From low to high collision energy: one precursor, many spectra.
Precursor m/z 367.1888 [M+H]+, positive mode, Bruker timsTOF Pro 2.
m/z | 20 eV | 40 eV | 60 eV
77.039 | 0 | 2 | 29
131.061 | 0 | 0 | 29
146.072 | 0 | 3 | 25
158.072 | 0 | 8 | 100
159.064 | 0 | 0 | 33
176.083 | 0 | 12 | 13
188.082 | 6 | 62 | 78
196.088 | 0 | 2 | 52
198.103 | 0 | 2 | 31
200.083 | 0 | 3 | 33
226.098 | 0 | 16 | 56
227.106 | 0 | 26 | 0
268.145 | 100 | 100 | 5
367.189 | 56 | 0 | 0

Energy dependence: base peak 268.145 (C16H18N3O+) at low CE -> 158.072 (C9H8N3+) at high CE.
1. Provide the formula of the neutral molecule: C19H22N6O2
2. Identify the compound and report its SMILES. Cn1c(C2C(C3CC3)CCN2c2nc3c(cc2C#N)CCOC3)n[nH]c1=O
